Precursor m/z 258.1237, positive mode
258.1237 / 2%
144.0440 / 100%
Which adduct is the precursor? [M+H]+. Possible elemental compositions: C14H15N3O2 (0.0 ppm), C6H17ClFN7O (-1.1 ppm), C11H19ClF3N (+2.4 ppm), C9H16ClN7 (+3.3 ppm); 8 CHNOPSFCl formulas within 5 ppm. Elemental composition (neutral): C14H15N3O2. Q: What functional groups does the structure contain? amide, lactam, benzene ring, indole. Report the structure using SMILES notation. O=C1CN(C(=O)c2ccc3cc[nH]c3c2)CCCN1. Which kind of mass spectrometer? Orbitrap ID-X. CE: 20% (normalized).
